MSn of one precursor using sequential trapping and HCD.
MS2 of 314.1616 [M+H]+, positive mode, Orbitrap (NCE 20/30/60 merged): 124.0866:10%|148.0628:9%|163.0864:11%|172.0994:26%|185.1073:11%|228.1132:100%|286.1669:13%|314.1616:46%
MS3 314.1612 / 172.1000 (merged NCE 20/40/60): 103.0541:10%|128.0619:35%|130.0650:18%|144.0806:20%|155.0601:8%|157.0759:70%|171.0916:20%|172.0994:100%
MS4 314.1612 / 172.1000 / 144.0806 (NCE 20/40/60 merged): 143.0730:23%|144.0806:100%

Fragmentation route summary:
C16H20N5O2+, minus C5H8N3O2 gives C11H12N2+, minus CH2N gives C10H10N+
1. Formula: C16H19N5O2
2. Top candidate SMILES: Cn1nccc1-c1ccc(CCNC(=O)N2CCNC2=O)cc1
